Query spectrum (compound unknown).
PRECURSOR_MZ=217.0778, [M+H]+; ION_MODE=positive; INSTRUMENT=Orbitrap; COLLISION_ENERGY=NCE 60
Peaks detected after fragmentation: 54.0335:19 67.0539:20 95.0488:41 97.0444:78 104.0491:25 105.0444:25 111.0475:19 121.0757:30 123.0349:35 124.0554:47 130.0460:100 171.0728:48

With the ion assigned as [M+H]+, the free molecule has mass 217.0778 - 1.0073 = 216.0705.
5 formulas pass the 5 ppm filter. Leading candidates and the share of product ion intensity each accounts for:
C4H11ClF2N6 +1.6 ppm, 53%
C9H10F2N2O2 -2.4 ppm, 100%
C12H9FN2O +2.9 ppm, 70%
Second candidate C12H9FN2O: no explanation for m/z 171.0728. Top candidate C9H10F2N2O2: C8H9F2N2+.
Result: C9H10F2N2O2 explains the most MS/MS signal at -2.4 ppm, RDBE 5.
Fragment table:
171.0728 C8H9F2N2+, loss of formic acid (or H2O + CO) (CH2O2)
124.0554 C7H7FN+, loss of C2H4FNO2
123.0349 C6H4FN2+, loss of C3H7FO2
121.0757 C7H9N2+, loss of C2H2F2O2
105.0444 C6H5N2+, loss of C3H6F2O2
104.0491 C7H6N+, loss of C2H5F2NO2
Correct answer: O=C(O)Cn1nc(C(F)F)c2c1CCC2 with formula C9H10F2N2O2
